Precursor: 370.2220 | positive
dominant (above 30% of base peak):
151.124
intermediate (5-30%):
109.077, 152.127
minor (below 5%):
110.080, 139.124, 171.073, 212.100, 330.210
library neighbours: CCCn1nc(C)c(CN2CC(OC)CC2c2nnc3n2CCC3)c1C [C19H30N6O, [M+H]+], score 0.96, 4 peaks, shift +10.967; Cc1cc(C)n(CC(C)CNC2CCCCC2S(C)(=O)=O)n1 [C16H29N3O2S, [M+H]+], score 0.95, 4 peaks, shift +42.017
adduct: [M+H]+
neutral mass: 369.2140
candidate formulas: C18H26F3N5 (+1.9 ppm), C12H29ClFN9O (-5.5 ppm), C18H31F4NS (+9.2 ppm), C18H32N3O3P (-9.2 ppm); 34 CHNOPSFCl formulas within 10 ppm
formula: C18H26F3N5
smiles: CCCn1nc(C)c(CNCC2CCc3nc(C(F)(F)F)cn3C2)c1C
instrument: Bruker timsTOF Pro 2
collision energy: 40 eV
ccs: 175.8
